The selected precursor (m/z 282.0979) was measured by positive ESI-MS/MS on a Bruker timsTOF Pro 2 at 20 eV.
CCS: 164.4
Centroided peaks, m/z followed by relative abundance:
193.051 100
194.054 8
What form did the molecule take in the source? [M+H]+
Which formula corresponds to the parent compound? C13H15NO6
2D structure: C(CNC(=O)c1cc(OC)c2c(c1)OCCO2)C(=O)O
Q: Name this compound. 3-[(8-methoxy-2,3-dihydro-1,4-benzodioxin-6-yl)formamido]propanoic acid
